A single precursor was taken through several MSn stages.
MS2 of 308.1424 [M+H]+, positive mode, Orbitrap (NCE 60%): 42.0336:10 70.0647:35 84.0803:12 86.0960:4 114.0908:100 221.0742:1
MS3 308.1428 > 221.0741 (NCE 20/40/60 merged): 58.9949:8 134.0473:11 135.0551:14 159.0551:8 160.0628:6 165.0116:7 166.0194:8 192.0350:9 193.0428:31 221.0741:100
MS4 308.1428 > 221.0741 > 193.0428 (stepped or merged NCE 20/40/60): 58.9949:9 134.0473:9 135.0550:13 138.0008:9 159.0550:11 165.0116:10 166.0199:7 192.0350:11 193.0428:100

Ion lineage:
C15H22N3O2S+ -(C4H9NO)-> C11H13N2OS+ -(C2H4)-> C9H9N2OS+
1. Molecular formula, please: C15H21N3O2S
2. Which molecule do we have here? Fabomotizole
3. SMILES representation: CCOc1ccc2nc(SCCN3CCOCC3)[nH]c2c1
